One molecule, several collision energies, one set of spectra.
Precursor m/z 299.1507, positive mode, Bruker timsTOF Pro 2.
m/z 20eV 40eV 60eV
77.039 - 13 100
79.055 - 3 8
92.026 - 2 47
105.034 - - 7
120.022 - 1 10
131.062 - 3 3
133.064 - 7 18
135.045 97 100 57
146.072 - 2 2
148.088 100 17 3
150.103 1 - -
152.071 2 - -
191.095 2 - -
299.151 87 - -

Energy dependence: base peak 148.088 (C8H10N3+) at low CE -> 77.039 (C6H5+) at high CE.
Question: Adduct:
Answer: [M+H]+
Question: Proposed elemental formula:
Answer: C16H18N4O2
Question: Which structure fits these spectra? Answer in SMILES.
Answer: c1ccc(C(=O)N2CCCC2c2ccc(N)nn2)c(OC)c1
